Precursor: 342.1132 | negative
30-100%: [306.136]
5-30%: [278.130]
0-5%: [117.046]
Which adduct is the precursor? [M+Cl]-. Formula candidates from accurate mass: C14H26FNOS2 (-0.6 ppm), C17H17N5O (+1.6 ppm), C9H18F5N5O (+2.1 ppm), C14H18FN5O2 (-2.1 ppm); 11 CHNOPSFCl formulas within 5 ppm. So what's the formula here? C17H17N5O. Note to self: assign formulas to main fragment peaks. 306.136 C17H16N5O-. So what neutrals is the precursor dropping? ClH (hydrogen chloride) to 306.136. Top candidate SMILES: O=C(Nc1ccc(C(C)C)cc1)c1cccc(-n2cnnn2)c1. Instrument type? Orbitrap ID-X. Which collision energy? NCE 20.
